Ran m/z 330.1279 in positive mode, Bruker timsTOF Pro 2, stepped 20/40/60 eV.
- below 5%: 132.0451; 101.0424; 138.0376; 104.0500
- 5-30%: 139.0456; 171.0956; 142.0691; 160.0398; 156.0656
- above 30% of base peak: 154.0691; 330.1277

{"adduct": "[M+H]+", "formula": "C17H19N3O2S", "smiles": "CCc1nc(CCNC(=O)Cc2noc3ccccc23)sc1C", "name": "2-(1,2-benzoxazol-3-yl)-N-[2-(4-ethyl-5-methyl-1,3-thiazol-2-yl)ethyl]acetamide"}
